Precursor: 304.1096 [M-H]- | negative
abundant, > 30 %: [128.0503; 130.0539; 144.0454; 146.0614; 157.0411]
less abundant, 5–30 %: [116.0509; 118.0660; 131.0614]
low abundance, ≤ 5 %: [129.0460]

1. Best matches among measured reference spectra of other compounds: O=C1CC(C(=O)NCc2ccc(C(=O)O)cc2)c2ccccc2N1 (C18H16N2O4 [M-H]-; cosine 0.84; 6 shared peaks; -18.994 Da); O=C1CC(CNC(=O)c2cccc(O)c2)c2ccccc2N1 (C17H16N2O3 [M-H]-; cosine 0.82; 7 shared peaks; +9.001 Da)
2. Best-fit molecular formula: C18H15N3O2
3. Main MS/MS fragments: 157.0411 C9H5N2O-; 146.0614 C9H8NO-; 144.0454 C9H6NO-
4. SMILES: O=C1CC(C(=O)Nc2ccc3[nH]ccc3c2)c2ccccc2N1
5. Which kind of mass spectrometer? Bruker timsTOF Pro 2
6. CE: 40 eV
7. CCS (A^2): 172.9
